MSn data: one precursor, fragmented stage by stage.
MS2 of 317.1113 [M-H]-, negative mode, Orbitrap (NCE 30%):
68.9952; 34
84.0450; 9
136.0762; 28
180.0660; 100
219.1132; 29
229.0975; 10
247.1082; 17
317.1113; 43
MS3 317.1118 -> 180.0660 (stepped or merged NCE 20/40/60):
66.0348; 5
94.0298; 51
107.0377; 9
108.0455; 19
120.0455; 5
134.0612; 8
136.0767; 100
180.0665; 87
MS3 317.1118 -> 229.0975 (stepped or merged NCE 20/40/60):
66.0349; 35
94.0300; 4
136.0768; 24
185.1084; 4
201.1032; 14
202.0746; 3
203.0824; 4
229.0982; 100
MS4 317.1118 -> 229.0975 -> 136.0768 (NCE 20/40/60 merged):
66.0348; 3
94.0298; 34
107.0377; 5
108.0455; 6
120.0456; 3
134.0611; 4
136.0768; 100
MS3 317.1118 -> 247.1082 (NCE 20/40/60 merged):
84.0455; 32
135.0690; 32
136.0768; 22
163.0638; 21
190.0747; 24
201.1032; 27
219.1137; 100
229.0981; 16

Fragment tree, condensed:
C14H16F3N2O3- -(CH3F3O)-> C13H13N2O2- -(C5H3NO)-> C8H10NO-
C14H16F3N2O3- -(CHF3)-> C13H15N2O3-
Q: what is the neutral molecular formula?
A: C14H17F3N2O3
Q: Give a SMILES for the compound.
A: CC(C)c1ccc(C(=O)N2CCOC(C(F)(F)F)C2)c(=O)[nH]1
